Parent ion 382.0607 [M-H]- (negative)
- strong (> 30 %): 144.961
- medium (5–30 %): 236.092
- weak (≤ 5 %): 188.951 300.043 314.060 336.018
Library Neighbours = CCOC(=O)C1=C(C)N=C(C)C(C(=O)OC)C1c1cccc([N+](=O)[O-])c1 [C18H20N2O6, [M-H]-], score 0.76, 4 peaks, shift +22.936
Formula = C18H19Cl2NO4
Precursor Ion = C18H18Cl2NO4-
Fragments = 236.092 C12H14NO4-; 144.961 C6H3Cl2-
Smiles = CCOC(=O)C1=C(C)NC(C)=C(C(=O)OC)C1c1cccc(Cl)c1Cl
Name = felodipine
Instrument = Orbitrap ID-X
Collision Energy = NCE 20
